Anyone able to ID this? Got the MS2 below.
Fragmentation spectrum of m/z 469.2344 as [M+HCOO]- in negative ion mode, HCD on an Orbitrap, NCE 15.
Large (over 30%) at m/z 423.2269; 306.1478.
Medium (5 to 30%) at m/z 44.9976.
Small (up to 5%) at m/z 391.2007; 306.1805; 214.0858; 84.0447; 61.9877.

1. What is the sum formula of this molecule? C25H32N2O4
2. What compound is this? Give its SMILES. COC(=O)CCCNC(=O)C(Cc1ccccc1)NC(=O)c1ccc(C(C)(C)C)cc1
